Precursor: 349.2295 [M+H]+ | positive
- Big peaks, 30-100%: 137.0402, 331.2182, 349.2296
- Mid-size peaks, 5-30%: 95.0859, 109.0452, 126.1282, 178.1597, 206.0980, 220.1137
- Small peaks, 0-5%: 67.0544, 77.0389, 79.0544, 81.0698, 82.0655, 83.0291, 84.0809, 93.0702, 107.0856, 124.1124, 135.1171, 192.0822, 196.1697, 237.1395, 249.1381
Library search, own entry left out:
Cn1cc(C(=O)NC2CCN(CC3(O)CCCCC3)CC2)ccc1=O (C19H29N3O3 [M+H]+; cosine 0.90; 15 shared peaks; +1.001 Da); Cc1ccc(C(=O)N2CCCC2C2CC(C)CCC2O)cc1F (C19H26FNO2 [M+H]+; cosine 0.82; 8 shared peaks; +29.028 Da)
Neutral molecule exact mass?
348.2213
Formula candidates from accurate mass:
C20H29FN2O2 (+2.6 ppm), C23H28N2O (+5.9 ppm), C15H29F5N2O (+6.4 ppm); 22 CHNOPSFCl formulas within 10 ppm
What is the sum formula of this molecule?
C20H29FN2O2
State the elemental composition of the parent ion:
C20H30FN2O2+
Resolved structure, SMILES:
Cc1cccc(C(=O)NC2CCN(CC3(O)CCCCC3)CC2)c1F
Which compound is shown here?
2-fluoro-N-{1-[(1-hydroxycyclohexyl)methyl]piperidin-4-yl}-3-methylbenzamide
MS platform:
Bruker timsTOF Pro 2
CE:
20/40/60 eV combined
CCS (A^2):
186.6
